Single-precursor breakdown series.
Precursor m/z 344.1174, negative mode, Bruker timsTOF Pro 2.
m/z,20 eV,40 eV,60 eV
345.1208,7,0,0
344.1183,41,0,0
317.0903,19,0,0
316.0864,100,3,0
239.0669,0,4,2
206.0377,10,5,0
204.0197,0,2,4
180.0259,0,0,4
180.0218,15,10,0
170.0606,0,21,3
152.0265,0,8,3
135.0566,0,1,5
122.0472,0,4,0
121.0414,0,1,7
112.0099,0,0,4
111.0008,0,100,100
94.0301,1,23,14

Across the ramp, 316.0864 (C16H15ClN3O2-) is the base peak at the low end and 111.0008 (C6H4Cl-) at the high end.
Q: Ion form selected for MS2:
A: [M-H]-
Q: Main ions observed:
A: 316.0864 C16H15ClN3O2-, 180.0218 C9H7ClNO-, 170.0606 C11H8NO-, 111.0008 C6H4Cl-, 94.0301 C5H4NO-
Q: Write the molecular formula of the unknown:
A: C18H20ClN3O2
Q: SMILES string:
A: O=C(CCc1nc(C2CC2)no1)NC1(c2ccc(Cl)cc2)CCC1
Q: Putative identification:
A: N-[1-(4-chlorophenyl)cyclobutyl]-3-(3-cyclopropyl-1,2,4-oxadiazol-5-yl)propanamide
